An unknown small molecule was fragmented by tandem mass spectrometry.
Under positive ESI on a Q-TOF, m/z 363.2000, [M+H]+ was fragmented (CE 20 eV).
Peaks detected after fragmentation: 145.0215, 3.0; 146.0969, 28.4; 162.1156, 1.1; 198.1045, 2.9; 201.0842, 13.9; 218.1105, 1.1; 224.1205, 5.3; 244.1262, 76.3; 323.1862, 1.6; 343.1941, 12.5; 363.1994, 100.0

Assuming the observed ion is [M+H]+, M is 363.2000 - 1.0073 = 362.1927 Da.
Exam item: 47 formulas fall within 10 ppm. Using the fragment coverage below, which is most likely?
C17H29F2N2O2P -2.1 ppm, 100%
C19H24F2N4O +2.5 ppm, 99%
C11H23FN10O3 -3.1 ppm, 100%
C19H27FN4S -3.7 ppm, 100%
C16H28F2N4OS -6.8 ppm, 100%
Same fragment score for C19H24F2N4O and C11H23FN10O3; reported formula C19H24F2N4O (error +2.5 ppm, RDBE 9).
Identify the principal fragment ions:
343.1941 C19H24FN4O+, loss of hydrogen fluoride (FH)
244.1262 C11H16F2N3O+, loss of C8H9N
224.1205 C11H15FN3O+, loss of C8H10FN
201.0842 C9H11F2N2O+, loss of C10H14N2
146.0969 C10H12N+, loss of C9H13F2N3O
145.0215 C5H3F2N2O+, loss of C14H22N2
Interpreted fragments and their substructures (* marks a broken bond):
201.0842 *C(=O)c1cnn(CC(C)C)c1C(F)F
146.0969 *CCN(C)c1ccccc1C*
145.0215 *C(=O)c1cnn(*)c1C(F)F
Pretty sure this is CC(C)Cn1ncc(C(=O)N2CCN(C)c3ccccc3C2)c1C(F)F - formula checks out as C19H24F2N4O.
